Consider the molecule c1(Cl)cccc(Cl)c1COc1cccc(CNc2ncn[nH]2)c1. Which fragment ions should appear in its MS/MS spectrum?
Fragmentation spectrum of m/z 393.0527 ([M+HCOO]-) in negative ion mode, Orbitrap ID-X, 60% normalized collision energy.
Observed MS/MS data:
201.0772	29	C10H9N4O-
198.9828	27
188.0694	105
187.0616	529	C9H7N4O-
95.0357	36	C3H3N4-
83.0357	25	C2H3N4-
82.0279	643	C2H2N4-
66.0092	31	C2N3-
44.9977	999
